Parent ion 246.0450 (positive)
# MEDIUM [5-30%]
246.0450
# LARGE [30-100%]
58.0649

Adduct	[M+H]+
Formula	C11H13Cl2NO
Diagnostic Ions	58.0649 = dimethyliminium
Class	Organooxygen compounds / Carbonyl compounds
Groups	ketone, tertiary amine, benzene ring, aryl chloride
Smiles	CN(C)CCC(=O)c1ccc(Cl)c(Cl)c1
Instrument	Orbitrap ID-X
Collision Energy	NCE 15
